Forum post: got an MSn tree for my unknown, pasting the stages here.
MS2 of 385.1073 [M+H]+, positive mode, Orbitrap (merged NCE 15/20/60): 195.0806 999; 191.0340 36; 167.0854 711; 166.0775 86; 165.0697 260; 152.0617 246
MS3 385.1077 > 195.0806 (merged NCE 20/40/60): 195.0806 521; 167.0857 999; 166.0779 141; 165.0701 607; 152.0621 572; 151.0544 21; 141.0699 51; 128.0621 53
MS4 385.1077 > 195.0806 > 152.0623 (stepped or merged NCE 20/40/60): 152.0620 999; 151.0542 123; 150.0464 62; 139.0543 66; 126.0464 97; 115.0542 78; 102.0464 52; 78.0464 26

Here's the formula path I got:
C24H17O5+ -(C10H6O4)-> C14H11O+ -(C2H3O)-> C12H8+
Q: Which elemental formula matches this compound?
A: C24H16O5
Q: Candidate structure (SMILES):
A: c12ccccc1oc(=O)c(C(=O)OC(C(=O)c1ccccc1)c1ccccc1)c2
